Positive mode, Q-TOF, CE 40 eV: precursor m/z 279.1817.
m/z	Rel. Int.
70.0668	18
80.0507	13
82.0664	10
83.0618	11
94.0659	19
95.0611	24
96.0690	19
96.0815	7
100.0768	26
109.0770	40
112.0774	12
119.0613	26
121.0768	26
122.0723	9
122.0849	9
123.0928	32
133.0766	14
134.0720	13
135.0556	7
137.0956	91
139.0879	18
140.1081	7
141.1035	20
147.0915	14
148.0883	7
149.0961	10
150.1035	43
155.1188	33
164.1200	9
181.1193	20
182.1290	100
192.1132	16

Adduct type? [M+H]+. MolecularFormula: C14H22N4O2. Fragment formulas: 182.1290 C9H16N3O+; 155.1188 C8H15N2O+; 150.1035 C8H12N3+; 123.0928 C7H11N2+; 109.0770 C6H9N2+. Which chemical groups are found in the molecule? amide; secondary amine; morpholine; pyrazole. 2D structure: Cn1cc(C2(C)CN(C(=O)CNC3CC3)CCO2)cn1.
